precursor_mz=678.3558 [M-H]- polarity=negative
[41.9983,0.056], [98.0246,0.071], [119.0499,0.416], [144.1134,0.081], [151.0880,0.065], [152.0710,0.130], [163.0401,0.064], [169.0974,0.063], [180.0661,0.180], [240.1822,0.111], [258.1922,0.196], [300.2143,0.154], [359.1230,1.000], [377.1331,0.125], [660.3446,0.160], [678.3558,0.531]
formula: C30H49N9O9
diagnostic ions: 41.9983 = cyanate
rdbe: 11
class: Organic acids and derivatives > Carboxylic acids and derivatives > Amino acids, peptides, and analogues
smiles: C(=O)(NC(C(=O)NC(Cc1ccc(O)cc1)C(=O)O)C(C)C)C(CC(=O)O)NC(=O)C(CCCCN)NC(=O)C(N)CCCN=C(N)N
name: Thymopentin
instrument: Orbitrap ID-X, MSn scans merged into one pseudo-MS2
collision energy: merged NCE 20/30/40/60
